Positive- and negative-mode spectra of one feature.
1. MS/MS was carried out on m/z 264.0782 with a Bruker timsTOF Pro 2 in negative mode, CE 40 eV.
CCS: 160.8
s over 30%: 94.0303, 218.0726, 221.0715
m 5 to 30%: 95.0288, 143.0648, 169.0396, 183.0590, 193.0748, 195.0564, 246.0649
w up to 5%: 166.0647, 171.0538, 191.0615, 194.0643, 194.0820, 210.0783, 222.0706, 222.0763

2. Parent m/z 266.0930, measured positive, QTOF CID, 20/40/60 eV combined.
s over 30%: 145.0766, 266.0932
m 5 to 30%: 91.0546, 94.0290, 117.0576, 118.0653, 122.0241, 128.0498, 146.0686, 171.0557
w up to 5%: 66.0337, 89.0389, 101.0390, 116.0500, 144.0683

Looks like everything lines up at 265.0855 from 264.0782 as [M-H]-, 265.0857 from 266.0930 as [M+H]+ neutral.
1. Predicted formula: C15H11N3O2
2. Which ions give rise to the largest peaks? from the [M-H]- precursor, 246.0649 C15H8N3O-, 218.0726 C14H8N3-, 169.0396 C10H5N2O-, 94.0303 C5H4NO-
3. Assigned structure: O=C(Nc1cnc2ccccc2c1)c1ccc(O)nc1
